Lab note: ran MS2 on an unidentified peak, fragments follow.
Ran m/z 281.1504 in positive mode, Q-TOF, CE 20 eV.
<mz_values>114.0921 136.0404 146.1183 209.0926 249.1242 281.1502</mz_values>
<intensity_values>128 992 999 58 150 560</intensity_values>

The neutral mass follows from [M+H]+ as 281.1504 - 1.0073 = 280.1431 Da.
19 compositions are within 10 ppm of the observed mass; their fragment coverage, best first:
C14H20N2O4 +2.9 ppm, 100%
C9H21ClN6O2 +6.0 ppm, 57%
C8H21N6O3P +6.6 ppm, 57%
C11H21FN2O5 -1.2 ppm, 55%
C12H17FN6O -5.9 ppm, 48%
best_formula=C14H20N2O4 ppm_error=+2.9 rdbe=6
Major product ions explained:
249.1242 C13H17N2O3+, loss of methanol (CH4O)
209.0926 C10H13N2O3+, loss of C4H8O
146.1183 C7H16NO2+, loss of C7H5NO2
136.0404 C7H6NO2+, loss of C7H15NO2
114.0921 C6H12NO+, loss of C8H9NO3
Observed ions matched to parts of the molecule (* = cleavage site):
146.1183 *N1CC(OC)CC1COC
136.0404 *C(=O)c1ccc(C)[nH]c1=O
The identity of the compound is COCC1CC(OC)CN1C(=O)c1ccc(C)[nH]c1=O, formula C14H20N2O4.
